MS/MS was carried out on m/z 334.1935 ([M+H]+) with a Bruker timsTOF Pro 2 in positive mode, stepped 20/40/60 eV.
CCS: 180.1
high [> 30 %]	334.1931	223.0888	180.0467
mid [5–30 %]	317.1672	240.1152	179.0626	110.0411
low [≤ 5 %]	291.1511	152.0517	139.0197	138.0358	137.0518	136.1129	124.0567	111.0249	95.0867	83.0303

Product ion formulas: 317.1672 C18H22FN2O2+, 240.1152 C11H15FN3O2+, 223.0888 C11H12FN2O2+, 180.0467 C9H7FNO2+, 110.0411 C6H5FN+
Empirical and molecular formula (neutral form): C18H24FN3O2
Canonical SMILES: C1CCCCC12CN(C(=O)c1cc(NC(C)=O)ccc1F)CCN2
